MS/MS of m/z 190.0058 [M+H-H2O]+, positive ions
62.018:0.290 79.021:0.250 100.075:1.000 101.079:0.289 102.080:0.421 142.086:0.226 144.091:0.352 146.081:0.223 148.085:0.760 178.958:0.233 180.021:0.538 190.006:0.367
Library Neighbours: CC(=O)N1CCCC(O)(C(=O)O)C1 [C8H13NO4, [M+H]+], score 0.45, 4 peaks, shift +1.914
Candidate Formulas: C10H6ClNO2 (+1.8 ppm), C9H6NO3P (+2.7 ppm), C6H7FNO4P (-2.8 ppm), C7H7ClFNO3 (-3.7 ppm); 6 CHNOPSFCl formulas within 5 ppm
Formula: C10H6ClNO2
Instrument: Orbitrap ID-X
Collision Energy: NCE 20
